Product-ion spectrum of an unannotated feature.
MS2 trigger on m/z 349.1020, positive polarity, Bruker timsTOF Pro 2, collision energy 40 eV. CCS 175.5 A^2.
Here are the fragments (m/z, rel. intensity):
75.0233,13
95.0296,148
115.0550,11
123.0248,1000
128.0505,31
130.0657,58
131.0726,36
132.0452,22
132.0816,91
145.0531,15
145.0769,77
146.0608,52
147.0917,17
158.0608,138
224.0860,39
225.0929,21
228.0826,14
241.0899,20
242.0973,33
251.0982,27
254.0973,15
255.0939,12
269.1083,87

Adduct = [M+H]+
Formula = C17H17FN2O3S
Smiles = CS(=O)(=O)N1CCc2c(cccc2NC(=O)c2ccc(F)cc2)C1
